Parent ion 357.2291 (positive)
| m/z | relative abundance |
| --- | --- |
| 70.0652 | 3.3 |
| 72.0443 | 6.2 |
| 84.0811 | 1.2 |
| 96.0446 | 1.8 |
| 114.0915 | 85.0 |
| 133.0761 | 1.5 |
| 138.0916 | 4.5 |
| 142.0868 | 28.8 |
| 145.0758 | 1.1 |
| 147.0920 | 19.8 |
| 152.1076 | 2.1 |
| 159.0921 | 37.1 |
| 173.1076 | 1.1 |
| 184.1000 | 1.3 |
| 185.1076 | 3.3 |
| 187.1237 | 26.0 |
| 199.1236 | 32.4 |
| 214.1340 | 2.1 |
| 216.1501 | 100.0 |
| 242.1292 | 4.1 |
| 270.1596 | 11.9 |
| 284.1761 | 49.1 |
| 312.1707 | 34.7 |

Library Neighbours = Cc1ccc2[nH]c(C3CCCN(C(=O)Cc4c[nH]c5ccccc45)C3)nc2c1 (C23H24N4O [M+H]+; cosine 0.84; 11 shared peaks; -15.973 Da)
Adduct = [M+H]+
Candidate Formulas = C20H28N4O2 (+1.7 ppm), C13H33FN6S2 (+7.3 ppm), C14H33ClN4O4 (+7.8 ppm), C13H33N4O5P (+8.3 ppm), C12H29FN6O5 (+9.8 ppm); 36 CHNOPSFCl formulas within 10 ppm
Formula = C20H28N4O2
Smiles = CCNC(=O)CCCC(=O)N1CCCC(c2nc3ccc(C)cc3[nH]2)C1
Instrument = Bruker timsTOF Pro 2
Collision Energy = 40 eV
Ccs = 183.6
